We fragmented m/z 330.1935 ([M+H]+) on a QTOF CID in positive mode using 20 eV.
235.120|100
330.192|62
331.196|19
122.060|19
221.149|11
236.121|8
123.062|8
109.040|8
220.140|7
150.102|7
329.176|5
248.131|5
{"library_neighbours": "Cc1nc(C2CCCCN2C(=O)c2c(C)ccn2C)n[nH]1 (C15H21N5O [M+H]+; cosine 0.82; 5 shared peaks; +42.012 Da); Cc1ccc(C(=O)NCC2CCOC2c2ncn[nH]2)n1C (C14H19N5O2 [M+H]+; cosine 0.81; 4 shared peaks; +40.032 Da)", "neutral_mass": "329.1852", "formula": "C17H23N5O2", "precursor_ion": "C17H24N5O2+", "groups": "amide; methoxy; pyrrolidine; pyrimidine", "smiles": "COC1CC(CNC(=O)c2c(C)ccn2C)N(c2ccncn2)C1"}
